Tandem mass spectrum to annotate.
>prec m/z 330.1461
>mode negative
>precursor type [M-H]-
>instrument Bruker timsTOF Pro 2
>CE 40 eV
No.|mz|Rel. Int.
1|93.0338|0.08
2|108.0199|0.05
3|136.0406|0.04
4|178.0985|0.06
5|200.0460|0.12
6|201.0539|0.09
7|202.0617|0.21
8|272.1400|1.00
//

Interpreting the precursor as [M-H]- gives M = 330.1461 + 1.0073, i.e. 331.1534 Da.
Within 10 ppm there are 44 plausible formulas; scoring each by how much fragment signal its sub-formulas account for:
C17H21N3O4 +0.5 ppm, 100%
C15H23F2N3OS +1.2 ppm, 98%
C15H18FN7O -7.0 ppm, 100%
C17H21F4NO -7.7 ppm, 98%
C13H17N9O2 +8.6 ppm, 100%
Tie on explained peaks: C17H21N3O4 vs C13H17N9O2. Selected C17H21N3O4 at +0.5 ppm, RDBE 9.
Identify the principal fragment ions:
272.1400 C15H18N3O2-, loss of C2H2O2
202.0617 C10H8N3O2-, loss of C7H12O2
200.0460 C10H6N3O2-, loss of C7H14O2
178.0985 C9H12N3O-, loss of C8H8O3
136.0406 C7H6NO2-, loss of C10H14N2O2
108.0199 C4H2N3O-, loss of C13H18O3
93.0338 C6H5O-, loss of C11H15N3O3
Observed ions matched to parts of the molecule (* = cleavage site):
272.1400 *Oc1cccc(C(=O)Nc2ccn(CCC(C)C)n2)c1
202.0617 *Oc1cccc(C(=O)Nc2ccn(*)n2)c1
200.0460 *Oc1cccc(C(=O)Nc2ccn(*)n2)c1
178.0985 *C(=O)Nc1ccn(CCC(C)C)n1
Compound: 2-(3-{[1-(3-methylbutyl)-1H-pyrazol-3-yl]carbamoyl}phenoxy)acetic acid. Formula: C17H21N3O4. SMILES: N(C(=O)c1cccc(OCC(=O)O)c1)c1ccn(CCC(C)C)n1.
